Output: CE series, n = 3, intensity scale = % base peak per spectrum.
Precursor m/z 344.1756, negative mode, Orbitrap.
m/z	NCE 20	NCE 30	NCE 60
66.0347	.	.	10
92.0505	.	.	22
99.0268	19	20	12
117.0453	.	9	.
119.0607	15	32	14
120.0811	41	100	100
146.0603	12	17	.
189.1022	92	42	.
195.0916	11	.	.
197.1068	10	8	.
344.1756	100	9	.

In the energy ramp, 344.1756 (C22H22N3O-) starts as the base peak and 120.0811 (C8H10N-) ends as it.
ADDUCT	[M-H]-
FORMULA	C22H23N3O
SMILES	Cc1ccc(NC(=O)N2CCn3cccc3C2c2ccccc2)cc1C
